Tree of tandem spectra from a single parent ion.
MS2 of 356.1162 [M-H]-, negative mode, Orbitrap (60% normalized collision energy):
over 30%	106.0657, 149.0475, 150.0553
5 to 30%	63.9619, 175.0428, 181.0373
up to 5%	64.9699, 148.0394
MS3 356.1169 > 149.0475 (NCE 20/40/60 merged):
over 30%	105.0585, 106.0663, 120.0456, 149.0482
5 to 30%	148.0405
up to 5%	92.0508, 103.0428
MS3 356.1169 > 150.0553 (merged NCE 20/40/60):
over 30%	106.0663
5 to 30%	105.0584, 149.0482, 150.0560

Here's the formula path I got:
C16H22NO6S- -(C8H15O4S)-> C8H7NO2-
C16H22NO6S- -(C8H14O4S)-> C8H8NO2-
1. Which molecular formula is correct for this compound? C16H23NO6S
2. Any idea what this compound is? 4-[2-methoxy-2-(oxan-4-yl)ethanesulfonamido]-3-methylbenzoic acid
3. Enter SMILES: COC(CS(=O)(=O)Nc1ccc(C(=O)O)cc1C)C1CCOCC1
